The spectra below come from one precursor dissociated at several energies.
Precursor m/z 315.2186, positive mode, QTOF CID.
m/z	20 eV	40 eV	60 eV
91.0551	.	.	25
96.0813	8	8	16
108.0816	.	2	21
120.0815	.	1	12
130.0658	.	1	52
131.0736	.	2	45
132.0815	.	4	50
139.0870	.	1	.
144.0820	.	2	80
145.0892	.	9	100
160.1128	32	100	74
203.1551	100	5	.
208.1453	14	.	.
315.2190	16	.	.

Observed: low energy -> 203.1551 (C13H19N2+) base peak; high energy -> 145.0892 (C10H11N+) base peak.
What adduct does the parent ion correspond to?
[M+H]+
Which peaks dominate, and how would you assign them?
208.1453 C11H18N3O+; 203.1551 C13H19N2+; 160.1128 C11H14N+; 145.0892 C10H11N+; 144.0820 C10H10N+; 132.0815 C9H10N+; 131.0736 C9H9N+; 130.0658 C9H8N+
Formula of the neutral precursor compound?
C18H26N4O
SMILES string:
Cc1cccc(NC2CCN(Cc3nnc(C(C)C)o3)CC2)c1
